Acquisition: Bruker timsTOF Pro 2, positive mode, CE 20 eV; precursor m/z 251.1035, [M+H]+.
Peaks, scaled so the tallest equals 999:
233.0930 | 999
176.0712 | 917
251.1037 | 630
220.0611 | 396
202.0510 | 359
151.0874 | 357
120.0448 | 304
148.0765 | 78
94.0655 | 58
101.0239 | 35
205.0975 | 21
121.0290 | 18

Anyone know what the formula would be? C12H14N2O4
What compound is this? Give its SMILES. N(C(=O)CCC(=O)O)c1ccc(C(=O)NC)cc1
